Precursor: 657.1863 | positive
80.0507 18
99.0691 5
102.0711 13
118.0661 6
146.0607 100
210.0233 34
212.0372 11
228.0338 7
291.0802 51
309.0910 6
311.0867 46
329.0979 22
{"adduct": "[2M+H]+", "neutral_mass": "328.0893", "formula": "C14H17FN2O4S", "smiles": "O=C1NCCc2ccc(S(=O)(=O)N3CC(F)CC3CO)cc21", "instrument": "Bruker timsTOF Pro 2", "collision_energy": "60 eV", "ccs": "238.1"}
